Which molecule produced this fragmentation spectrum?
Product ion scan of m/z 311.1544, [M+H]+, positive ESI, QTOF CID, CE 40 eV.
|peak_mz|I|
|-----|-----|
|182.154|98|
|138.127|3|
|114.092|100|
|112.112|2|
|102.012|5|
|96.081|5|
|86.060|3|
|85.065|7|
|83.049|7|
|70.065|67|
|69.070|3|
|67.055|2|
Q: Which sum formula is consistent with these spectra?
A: C14H22N4O2S
Q: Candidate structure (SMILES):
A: O=C(CN(CC1CCCO1)C1CCCC1)Nc1nncs1
Q: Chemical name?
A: 2-{cyclopentyl[(oxolan-2-yl)methyl]amino}-N-(1,3,4-thiadiazol-2-yl)acetamide
